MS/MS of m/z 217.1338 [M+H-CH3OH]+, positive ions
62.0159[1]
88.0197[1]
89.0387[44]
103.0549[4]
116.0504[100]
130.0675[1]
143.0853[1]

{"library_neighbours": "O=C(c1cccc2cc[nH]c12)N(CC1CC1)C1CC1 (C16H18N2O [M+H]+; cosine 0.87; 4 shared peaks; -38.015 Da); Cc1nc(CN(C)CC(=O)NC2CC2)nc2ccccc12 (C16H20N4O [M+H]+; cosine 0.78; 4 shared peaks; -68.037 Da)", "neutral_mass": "248.1525", "formula": "C14H20N2O2", "fragments": "116.0504 C8H6N+, 89.0387 C7H5+", "smiles": "COCCN(CCOC)Cc1cccc(C#N)c1", "instrument": "Bruker timsTOF Pro 2", "collision_energy": "40 eV", "ccs": "152.1"}
